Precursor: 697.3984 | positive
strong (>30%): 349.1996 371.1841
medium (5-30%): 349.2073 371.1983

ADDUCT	[2M+H]+
NEUTRAL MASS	348.1950
FORMULA	C21H24N4O
RDBE	12
INSTRUMENT	Bruker timsTOF Pro 2
COLLISION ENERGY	20 eV
CCS	264.5
